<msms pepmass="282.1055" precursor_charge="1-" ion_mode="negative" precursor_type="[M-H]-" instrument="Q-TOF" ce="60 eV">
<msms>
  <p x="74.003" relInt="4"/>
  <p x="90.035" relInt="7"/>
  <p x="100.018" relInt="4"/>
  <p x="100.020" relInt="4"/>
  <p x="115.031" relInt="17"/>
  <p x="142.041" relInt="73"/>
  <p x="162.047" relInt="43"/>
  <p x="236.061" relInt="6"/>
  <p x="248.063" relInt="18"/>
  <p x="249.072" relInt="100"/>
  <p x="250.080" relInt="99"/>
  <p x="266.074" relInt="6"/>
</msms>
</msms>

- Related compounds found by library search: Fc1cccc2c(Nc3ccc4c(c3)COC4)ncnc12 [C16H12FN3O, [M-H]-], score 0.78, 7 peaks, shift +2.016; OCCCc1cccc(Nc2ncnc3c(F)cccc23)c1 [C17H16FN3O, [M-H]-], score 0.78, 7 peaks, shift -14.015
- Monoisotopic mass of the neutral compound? 283.1121
- Formula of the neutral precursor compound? C16H14FN3O
- Top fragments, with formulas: 250.080 C15H9FN3-, 249.072 C15H8FN3-, 142.041 C8H4N3-
- What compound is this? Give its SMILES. COCc1cccc(Nc2ncnc3c(F)cccc23)c1
